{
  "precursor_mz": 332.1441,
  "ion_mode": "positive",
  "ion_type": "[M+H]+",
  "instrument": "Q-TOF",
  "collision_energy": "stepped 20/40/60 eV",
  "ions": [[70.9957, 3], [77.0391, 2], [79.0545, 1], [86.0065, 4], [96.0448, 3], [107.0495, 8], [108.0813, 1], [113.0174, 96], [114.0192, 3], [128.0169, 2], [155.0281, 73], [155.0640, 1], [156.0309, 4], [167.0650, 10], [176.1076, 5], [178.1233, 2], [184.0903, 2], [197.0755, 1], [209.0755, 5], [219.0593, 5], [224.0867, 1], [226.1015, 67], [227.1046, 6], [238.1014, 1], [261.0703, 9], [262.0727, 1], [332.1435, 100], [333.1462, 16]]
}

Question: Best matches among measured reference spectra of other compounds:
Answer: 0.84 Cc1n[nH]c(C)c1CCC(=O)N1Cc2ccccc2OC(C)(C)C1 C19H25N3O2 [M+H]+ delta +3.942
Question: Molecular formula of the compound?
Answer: C17H21N3O2S
Question: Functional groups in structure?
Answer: amide; tertiary amine; benzene ring; thiazole
Question: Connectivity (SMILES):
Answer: CC(=O)Nc1nc(CN2Cc3ccccc3OC(C)(C)C2)cs1
Question: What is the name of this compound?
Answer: N-{4-[(2,2-dimethyl-2,3,4,5-tetrahydro-1,4-benzoxazepin-4-yl)methyl]-1,3-thiazol-2-yl}acetamide
